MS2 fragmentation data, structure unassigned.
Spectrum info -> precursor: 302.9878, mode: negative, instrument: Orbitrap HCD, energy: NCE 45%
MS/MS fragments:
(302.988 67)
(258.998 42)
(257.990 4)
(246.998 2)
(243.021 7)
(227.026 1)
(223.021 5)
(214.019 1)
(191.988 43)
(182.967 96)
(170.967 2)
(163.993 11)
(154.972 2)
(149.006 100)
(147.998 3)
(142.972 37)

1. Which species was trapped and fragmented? [M-H]-
2. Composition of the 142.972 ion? C6H4ClS-
3. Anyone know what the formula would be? C15H9ClO3S
4. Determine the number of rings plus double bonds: 11
5. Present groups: benzene ring; aryl chloride
6. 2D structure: O=c1oc2ccccc2c(O)c1Sc1ccc(Cl)cc1
